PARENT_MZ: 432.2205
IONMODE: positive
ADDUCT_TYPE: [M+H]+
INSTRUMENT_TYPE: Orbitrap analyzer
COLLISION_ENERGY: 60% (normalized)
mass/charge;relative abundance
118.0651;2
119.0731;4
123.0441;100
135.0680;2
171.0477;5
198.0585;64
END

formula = C24H33NO4S
smiles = CS(=O)(=O)c1ccc2c(c1)CN(C(C)(C)CCc1ccc(O)c(OC(C)(C)C)c1)C2
